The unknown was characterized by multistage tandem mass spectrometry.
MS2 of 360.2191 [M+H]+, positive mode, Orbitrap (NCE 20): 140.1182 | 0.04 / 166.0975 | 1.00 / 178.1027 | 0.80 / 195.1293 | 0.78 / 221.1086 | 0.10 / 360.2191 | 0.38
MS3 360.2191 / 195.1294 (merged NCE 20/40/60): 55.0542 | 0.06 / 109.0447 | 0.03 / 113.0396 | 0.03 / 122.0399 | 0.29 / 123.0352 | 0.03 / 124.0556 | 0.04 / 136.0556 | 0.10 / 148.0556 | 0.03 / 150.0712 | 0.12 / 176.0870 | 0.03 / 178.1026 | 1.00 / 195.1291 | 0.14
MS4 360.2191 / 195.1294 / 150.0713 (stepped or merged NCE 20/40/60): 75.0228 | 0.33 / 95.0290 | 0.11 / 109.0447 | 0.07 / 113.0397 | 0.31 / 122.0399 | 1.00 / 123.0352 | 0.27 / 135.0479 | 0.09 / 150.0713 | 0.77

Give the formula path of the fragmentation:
C19H27FN5O+, minus C8H11N3O gives C11H16FN2+, minus C2H7N gives C9H9FN+
1. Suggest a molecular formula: C19H26FN5O
2. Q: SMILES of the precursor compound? CCn1nc(C)c(NC(=O)NC2CCCN(c3ccccc3F)C2)c1C
